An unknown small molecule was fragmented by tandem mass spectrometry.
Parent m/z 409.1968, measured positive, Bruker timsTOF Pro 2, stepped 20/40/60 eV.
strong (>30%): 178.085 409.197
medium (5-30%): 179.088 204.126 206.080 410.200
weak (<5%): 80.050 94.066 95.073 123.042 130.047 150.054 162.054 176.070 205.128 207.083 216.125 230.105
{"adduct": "[M+H]+", "neutral_mass": "408.1885", "precursor_ion": "C19H24F3N6O+", "fragments": "230.105 C11H12N5O+, 206.080 C9H11F3NO+, 178.085 C8H11F3N+, 150.054 C6H7F3N+", "formula": "C19H23F3N6O", "rdbe": "10", "groups": "amide; tertiary amine; piperidine; pyrazole; pyrimidine; trifluoromethyl", "smiles": "Cc1cc(C)nc(-n2nc(C)cc2NC(=O)CN2CCCC3C2C3C(F)(F)F)n1"}
